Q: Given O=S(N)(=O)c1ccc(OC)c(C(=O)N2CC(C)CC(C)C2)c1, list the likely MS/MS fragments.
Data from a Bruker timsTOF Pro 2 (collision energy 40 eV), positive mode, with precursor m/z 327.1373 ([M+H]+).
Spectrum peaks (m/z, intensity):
STRONG (above 30% of base peak): m/z 214.018 [C8H8NO4S+]
MEDIUM (5-30%): m/z 214.123 [C14H16NO+] 216.015
WEAK (below 5%): m/z 134.036 [C8H6O2+] 135.044 [C8H7O2+] 156.012 [C6H6NO2S+] 172.076 [C11H10NO+] 246.149 [C15H20NO2+]
Collision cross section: 176.2
